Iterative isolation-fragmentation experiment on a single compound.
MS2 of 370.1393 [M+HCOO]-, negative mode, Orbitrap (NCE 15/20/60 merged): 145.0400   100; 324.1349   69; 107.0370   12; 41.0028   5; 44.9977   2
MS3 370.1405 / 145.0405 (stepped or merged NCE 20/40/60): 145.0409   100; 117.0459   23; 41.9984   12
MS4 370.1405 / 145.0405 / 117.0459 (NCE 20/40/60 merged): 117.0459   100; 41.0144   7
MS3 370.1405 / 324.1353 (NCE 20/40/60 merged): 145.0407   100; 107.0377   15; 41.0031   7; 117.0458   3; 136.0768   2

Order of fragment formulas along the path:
C19H20N3O5-, minus C11H15NO4 gives C8H5N2O-, minus CO gives C7H5N2-
C19H20N3O5-, minus CH2O2 gives C18H18N3O3-
Formula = C18H19N3O3
Smiles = CCOc1ccc(NC(=O)CC2Nc3ccccc3NC2=O)cc1
